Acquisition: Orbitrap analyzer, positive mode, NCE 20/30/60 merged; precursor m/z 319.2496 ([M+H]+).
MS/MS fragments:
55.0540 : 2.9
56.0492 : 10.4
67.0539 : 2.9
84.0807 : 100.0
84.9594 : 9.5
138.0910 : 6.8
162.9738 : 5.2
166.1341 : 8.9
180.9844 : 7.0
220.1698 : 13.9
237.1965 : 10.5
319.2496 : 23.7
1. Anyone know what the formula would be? C18H30N4O
2. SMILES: Cc1nccn1CC1CCCN1C(=O)CC1(CN)CCCCC1
